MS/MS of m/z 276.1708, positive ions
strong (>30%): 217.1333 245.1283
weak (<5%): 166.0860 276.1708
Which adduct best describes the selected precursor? [M+H]+. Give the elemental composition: C15H21N3O2. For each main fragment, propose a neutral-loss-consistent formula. 245.1283 C14H17N2O2+, 217.1333 C13H17N2O+. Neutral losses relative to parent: CH5N (methylamine) to 245.1283. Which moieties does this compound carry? amide; pyridine; pyrrolidine. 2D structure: CNC(=O)C1CCCN1C(=O)c1ccc(C(C)C)cn1. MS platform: Orbitrap ID-X. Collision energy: 15% (normalized).
